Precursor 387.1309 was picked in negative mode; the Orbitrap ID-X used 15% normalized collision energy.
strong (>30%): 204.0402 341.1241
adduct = [M+HCOO]-
neutral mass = 342.1328
formula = C17H18N4O4
fragments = 341.1241 C17H17N4O4-
smiles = CCOc1ccc(NC(=O)Cn2c(C)nc3onc(C)c3c2=O)cc1
name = 2-{3,6-DIMETHYL-4-OXO-4H,5H-[1,2]OXAZOLO[5,4-D]PYRIMIDIN-5-YL}-N-(4-ETHOXYPHENYL)ACETAMIDE
